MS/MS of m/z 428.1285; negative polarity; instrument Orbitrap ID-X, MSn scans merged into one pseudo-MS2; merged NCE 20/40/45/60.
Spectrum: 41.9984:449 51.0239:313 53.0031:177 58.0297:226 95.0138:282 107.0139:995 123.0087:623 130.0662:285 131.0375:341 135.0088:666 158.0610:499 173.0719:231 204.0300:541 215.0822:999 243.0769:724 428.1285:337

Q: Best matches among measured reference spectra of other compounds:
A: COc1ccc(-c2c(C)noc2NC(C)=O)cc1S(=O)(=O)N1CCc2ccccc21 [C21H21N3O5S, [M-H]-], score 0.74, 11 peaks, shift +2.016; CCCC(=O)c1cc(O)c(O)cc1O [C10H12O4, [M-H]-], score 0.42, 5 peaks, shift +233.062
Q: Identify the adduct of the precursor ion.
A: [M-H]-
Q: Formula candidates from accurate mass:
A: C21H23N3O5S (-0.2 ppm), C19H17F2N7O3 (-0.7 ppm), C14H29ClN5O4PS (-2.0 ppm), C12H22F3N9OS2 (+3.9 ppm); 102 CHNOPSFCl formulas within 5 ppm
Q: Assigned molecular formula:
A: C21H23N3O5S
Q: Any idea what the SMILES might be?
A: COc1ccc(-c2c(C)noc2NC(C)=O)cc1S(=O)(=O)N(C)c1ccc(C)cc1
Q: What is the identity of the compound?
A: N-(4-{4-METHOXY-3-[METHYL(4-METHYLPHENYL)SULFAMOYL]PHENYL}-3-METHYL-1,2-OXAZOL-5-YL)ACETAMIDE
